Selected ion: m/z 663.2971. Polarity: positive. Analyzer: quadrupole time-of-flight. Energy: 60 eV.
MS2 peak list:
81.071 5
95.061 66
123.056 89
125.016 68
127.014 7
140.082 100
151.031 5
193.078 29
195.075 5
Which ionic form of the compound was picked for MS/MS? [2M+H]+. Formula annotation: C18H22ClN3O. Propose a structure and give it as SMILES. Cc1cc(CC(=O)NC2(c3ccc(Cl)cc3)CCCCC2)n[nH]1.
